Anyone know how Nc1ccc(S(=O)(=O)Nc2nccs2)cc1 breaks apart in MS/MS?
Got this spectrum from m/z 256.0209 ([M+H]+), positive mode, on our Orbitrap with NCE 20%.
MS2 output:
strong (>30%): 156.011
medium (5-30%): 92.049 108.044 256.021
weak (<5%): 101.017
